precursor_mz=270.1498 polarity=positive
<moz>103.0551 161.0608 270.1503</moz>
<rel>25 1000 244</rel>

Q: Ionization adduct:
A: [M+H-NH3]+
Q: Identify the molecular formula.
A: C17H22N2O2
Q: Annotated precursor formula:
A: C17H20NO2+
Q: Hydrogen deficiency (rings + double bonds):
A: 8
Q: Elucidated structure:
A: NC1CC(NC(=O)c2cccc3c2CCOC3)C12CCC2
Q: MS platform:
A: Bruker timsTOF Pro 2
Q: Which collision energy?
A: 20 eV
